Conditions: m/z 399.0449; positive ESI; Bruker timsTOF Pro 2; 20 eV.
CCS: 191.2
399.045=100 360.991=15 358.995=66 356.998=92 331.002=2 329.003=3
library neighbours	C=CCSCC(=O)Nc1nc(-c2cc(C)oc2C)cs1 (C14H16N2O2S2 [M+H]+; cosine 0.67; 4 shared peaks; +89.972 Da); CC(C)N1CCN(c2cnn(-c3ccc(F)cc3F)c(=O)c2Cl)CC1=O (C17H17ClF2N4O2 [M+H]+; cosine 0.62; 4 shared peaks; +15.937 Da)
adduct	[M+H]+
formula	C16H16Cl2N4O2S
precursor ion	C16H17Cl2N4O2S+
fragments	356.998 C13H11Cl2N4O2S+; 329.003 C12H11Cl2N4OS+
smiles	CC(C)n1c(SC2CCC(=O)NC2=O)nnc1-c1ccc(Cl)cc1Cl
